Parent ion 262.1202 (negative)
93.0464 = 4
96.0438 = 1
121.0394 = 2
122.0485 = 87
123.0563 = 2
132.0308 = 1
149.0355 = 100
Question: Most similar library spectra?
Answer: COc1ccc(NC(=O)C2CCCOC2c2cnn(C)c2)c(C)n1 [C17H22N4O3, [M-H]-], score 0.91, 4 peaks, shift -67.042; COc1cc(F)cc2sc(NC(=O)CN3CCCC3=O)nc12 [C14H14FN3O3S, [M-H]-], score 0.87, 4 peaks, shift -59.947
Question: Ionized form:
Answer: [M-H]-
Question: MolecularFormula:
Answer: C13H17N3O3
Question: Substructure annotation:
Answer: amide; lactam; methoxy; pyridine
Question: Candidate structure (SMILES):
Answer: COc1ncc(C)cc1NC(=O)C1CCCC(=O)N1
Question: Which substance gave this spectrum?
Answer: (2R)-N-(2-methoxy-5-methylpyridin-3-yl)-6-oxopiperidine-2-carboxamide
Question: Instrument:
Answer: Bruker timsTOF Pro 2
Question: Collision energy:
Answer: 60 eV
Question: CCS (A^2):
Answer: 166.2
